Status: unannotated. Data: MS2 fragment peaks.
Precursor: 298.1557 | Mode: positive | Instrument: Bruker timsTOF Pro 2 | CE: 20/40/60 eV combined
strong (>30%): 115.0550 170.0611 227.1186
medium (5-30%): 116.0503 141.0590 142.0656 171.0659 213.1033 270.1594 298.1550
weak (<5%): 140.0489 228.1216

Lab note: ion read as [M+H]+, so M = 298.1557 - 1.0073 = 297.1484 Da.
Entry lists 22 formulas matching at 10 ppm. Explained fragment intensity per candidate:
C8H21FN7O2P +2.0 ppm, 76%
C17H19N3O2 +2.3 ppm, 95%
C10H16FN9O +7.5 ppm, 93%
Most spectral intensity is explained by C17H19N3O2; it sits at +2.3 ppm with RDBE 10.
Major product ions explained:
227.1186 C14H15N2O+, loss of C3H5NO
213.1033 C13H13N2O+, loss of C4H7NO
170.0611 C11H8NO+, loss of C6H12N2O
142.0656 C10H8N+, loss of C7H12N2O2
115.0550 C9H7+, loss of C8H13N3O2
Q: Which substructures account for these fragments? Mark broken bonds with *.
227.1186 *CN(C(=O)c1ccc(C2(C#N)CC2)cc1)C(*)C
170.0611 *C(=O)c1ccc(C2(C#N)CC2)cc1
142.0656 *c1ccc(C2(C#N)CC2)cc1
115.0550 *c1ccc(C2(*)CC2)cc1
Assigned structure CC1C(=O)N(C)CCN1C(=O)c1ccc(C2(C#N)CC2)cc1; molecular formula C17H19N3O2.
